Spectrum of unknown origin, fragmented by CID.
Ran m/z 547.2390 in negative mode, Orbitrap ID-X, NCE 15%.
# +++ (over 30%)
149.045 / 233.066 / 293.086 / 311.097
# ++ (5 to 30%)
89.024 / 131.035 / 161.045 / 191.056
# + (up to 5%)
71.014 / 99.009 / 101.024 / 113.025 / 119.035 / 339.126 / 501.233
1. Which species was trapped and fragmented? [M+HCOO]-
2. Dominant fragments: 311.097 C11H19O10-, 293.086 C11H17O9-, 149.045 C5H9O5-
3. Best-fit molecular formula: C24H38O11
4. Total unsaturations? 6
5. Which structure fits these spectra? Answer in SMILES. CC1=CC(=O)CC(C)(C)C1C=CC(C)OC1OC(CO)C(O)C(O)C1OC1OCC(O)(CO)C1O
6. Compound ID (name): Salvionoside B
